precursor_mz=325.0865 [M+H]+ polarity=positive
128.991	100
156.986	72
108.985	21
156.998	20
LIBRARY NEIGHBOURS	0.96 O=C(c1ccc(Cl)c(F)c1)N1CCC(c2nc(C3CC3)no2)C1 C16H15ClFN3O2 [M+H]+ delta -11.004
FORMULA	C14H14ClFN4O2
SMILES	n1cn(C2CCN(C(=O)c3ccc(F)cc3Cl)CC2)c(=O)[nH]1
INSTRUMENT	Bruker timsTOF Pro 2
COLLISION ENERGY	60 eV
CCS	167.4
